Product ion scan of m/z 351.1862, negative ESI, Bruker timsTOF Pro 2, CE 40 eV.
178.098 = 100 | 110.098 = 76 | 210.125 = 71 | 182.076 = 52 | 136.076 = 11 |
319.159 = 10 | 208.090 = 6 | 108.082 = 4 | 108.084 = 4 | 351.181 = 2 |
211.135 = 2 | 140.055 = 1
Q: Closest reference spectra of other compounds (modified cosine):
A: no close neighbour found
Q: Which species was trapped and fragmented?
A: [M-H]-
Q: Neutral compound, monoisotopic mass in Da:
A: 352.1933
Q: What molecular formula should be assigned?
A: C17H28N4O2S
Q: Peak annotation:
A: 319.159 C16H23N4OS-, 182.076 C8H12N3S-, 136.076 C8H10NO-, 110.098 C7H12N-, 108.082 C7H10N-
Q: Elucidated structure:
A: COCCN(C(=O)Nc1nnc(C2CCCCC2)s1)C1CCCC1
